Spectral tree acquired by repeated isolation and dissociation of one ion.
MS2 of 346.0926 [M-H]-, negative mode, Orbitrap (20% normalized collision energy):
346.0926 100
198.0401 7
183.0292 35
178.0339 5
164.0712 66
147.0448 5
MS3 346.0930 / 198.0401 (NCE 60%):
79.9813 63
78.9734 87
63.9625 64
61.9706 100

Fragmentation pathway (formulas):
C15H18F2NO4S-, minus C9H8O2 gives C6H10F2NO2S-
formula	C15H19F2NO4S
smiles	O=C(O)C(Cc1ccccc1)NS(=O)(=O)CC1CCCC1(F)F
